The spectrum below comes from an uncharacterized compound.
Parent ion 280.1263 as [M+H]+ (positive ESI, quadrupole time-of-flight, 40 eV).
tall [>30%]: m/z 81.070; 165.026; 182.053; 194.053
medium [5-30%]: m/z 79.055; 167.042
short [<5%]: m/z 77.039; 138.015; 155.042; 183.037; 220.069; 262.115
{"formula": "C14H15F2N3O", "smiles": "OC1CCCC1CNc1cnc2cc(F)c(F)cc2n1"}
